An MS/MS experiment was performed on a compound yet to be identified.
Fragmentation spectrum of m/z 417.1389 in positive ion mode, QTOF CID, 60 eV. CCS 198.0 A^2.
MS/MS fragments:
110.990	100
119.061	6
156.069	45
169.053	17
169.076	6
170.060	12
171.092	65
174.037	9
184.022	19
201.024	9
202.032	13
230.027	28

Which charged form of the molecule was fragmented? [M+H]+. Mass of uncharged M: 416.1307. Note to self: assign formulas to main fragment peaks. 230.027 C12H8NO2S+; 202.032 C11H8NOS+; 184.022 C11H6NS+; 174.037 C10H8NS+; 171.092 C11H11N2+; 170.060 C11H8NO+; 156.069 C10H8N2+; 110.990 C5H3OS+. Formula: C23H20N4O2S. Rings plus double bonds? 16. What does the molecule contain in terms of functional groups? amide; benzene ring; pyrrolidine; thiophene; imidazole. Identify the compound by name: N-{3-[2-(1H-1,3-benzodiazol-2-yl)pyrrolidine-1-carbonyl]phenyl}thiophene-2-carboxamide. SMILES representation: [nH]1c(C2CCCN2C(=O)c2cccc(NC(=O)c3cccs3)c2)nc2ccccc12.
